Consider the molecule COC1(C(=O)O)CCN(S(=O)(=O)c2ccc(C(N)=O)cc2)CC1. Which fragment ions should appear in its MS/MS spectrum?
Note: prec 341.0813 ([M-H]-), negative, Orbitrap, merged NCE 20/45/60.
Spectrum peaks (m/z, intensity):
|ProductMz|rel_int|Ion|
|---|---|---|
|41.9981|9|CNO-|
|63.9619|20|O2S-|
|64.9697|26|HO2S-|
|92.0500|3|C6H6N-|
|93.0340|2|C6H5O-|
|120.0449|34|C7H6NO-|
|135.0558|5||
|136.0398|33||
|147.0557|12||
|184.0066|32|C7H6NO3S-|
|199.0174|4|C7H7N2O3S-|
|297.0909|8|C13H17N2O4S-|
|341.0808|100|C14H17N2O6S-|
